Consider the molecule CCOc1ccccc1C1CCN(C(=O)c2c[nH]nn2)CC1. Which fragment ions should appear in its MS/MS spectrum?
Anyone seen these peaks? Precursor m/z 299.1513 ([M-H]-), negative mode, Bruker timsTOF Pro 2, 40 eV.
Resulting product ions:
Major, 30-100%: 186.0569 / 170.0613 | Moderate, 5-30%: 299.1531 [C16H19N4O2-] / 95.0127 / 168.0449 / 272.1418 [C15H18N3O2-] / 143.0508 / 188.1070
CCS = 179.6
